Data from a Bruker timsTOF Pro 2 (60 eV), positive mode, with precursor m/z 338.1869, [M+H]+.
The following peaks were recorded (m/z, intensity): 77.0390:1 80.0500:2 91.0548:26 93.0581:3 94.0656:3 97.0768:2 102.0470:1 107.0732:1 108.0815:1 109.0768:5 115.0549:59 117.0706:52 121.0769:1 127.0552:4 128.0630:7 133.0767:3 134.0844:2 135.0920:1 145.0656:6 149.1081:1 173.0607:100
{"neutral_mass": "337.1790", "precursor_ion": "C20H24N3O2+", "fragments": "173.0607 C11H9O2+, 117.0706 C9H9+, 115.0549 C9H7+", "formula": "C20H23N3O2", "rdbe": "11", "groups": "amide; benzene ring; pyrrolidine; furan; pyrazole", "smiles": "Cc1n[nH]c(C)c1C1CCCN1C(=O)c1oc2c(C)cccc2c1C"}
